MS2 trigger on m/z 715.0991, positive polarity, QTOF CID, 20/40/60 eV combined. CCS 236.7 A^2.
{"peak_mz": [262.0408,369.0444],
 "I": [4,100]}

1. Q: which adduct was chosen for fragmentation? [2M+Na]+
2. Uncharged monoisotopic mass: 346.0547
3. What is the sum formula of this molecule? C12H12F2N4O4S
4. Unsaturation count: 8
